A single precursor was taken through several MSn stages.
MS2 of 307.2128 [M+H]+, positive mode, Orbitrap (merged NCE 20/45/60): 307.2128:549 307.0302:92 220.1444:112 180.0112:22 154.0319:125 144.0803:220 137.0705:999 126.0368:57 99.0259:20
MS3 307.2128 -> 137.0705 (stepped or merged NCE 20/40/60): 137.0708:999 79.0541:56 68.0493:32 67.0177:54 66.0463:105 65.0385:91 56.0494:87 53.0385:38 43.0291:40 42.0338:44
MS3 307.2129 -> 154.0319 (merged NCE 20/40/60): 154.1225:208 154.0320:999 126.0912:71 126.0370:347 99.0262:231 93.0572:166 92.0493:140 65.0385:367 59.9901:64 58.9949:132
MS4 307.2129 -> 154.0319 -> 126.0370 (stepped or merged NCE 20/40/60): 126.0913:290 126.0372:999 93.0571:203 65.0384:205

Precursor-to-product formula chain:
C16H27N4O2+ -(C9H18N2O)-> C7H9N2O+
Question: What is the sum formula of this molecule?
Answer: C16H26N4O2
Question: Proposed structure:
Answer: Cc1nn(C)c(C)c1C(=O)NCC1(N2CCOCC2)CCC1
